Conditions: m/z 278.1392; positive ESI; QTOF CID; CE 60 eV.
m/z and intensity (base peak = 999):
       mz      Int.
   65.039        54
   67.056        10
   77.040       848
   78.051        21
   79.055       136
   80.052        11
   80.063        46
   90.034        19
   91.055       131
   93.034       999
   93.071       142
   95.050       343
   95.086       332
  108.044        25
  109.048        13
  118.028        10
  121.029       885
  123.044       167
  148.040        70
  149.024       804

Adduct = [M+H]+
Neutral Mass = 277.1314
Precursor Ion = C15H20NO4+
Fragments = 149.024 C8H5O3+, 121.029 C7H5O2+, 95.050 C6H7O+, 93.034 C6H5O+, 77.040 C6H5+
Formula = C15H19NO4
Rdbe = 7
Smiles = O=C(NC1CCC(CO)CC1)c1ccc2c(c1)OCO2
